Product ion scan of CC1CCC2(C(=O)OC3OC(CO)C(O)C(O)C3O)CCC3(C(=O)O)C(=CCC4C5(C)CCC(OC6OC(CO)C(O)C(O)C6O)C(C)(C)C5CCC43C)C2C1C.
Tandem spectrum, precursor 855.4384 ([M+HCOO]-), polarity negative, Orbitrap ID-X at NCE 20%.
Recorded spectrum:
Intense at m/z 603.389 [C35H55O8-] 179.055 [C6H11O6-] 161.045 [C6H9O5-] 119.034 [C4H7O4-] 113.024 [C5H5O3-] 101.024 [C4H5O3-] 89.024 [C3H5O3-].
Moderate at m/z 645.398 [C37H57O9-] 143.034 [C6H7O4-] 131.035 [C5H7O4-] 71.013 [C3H3O2-] 59.013 [C2H3O2-].
